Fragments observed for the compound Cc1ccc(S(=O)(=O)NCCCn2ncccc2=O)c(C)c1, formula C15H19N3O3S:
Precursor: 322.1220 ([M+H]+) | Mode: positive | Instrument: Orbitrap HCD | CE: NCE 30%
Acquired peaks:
{322.1188 (0.026); 216.0441 (0.029); 198.1242 (0.027); 153.0368 (0.062) <C8H9OS+>; 137.0708 (1.000) <C7H9N2O+>; 136.0868 (0.120) <C7H10N3+>; 125.0418 (0.039) <C7H9S+>; 109.0394 (0.047) <C5H5N2O+>; 97.0394 (0.030) <C4H5N2O+>; 84.0807 (0.086)}
